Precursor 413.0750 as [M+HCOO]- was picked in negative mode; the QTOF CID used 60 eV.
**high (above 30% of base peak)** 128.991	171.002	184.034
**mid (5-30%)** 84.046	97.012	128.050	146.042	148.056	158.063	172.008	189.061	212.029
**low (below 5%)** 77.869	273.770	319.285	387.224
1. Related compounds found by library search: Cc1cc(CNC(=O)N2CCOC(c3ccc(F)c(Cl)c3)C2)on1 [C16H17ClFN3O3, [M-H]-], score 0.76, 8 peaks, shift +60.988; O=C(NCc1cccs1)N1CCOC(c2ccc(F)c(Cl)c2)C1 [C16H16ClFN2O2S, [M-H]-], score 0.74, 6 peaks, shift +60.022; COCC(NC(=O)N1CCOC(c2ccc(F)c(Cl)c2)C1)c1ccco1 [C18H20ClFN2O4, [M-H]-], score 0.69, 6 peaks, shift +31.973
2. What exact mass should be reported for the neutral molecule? 368.0762
3. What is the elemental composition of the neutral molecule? C17H18ClFN2O2S
4. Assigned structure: O=C(NCCc1cccs1)N1CCOC(c2ccc(F)c(Cl)c2)C1
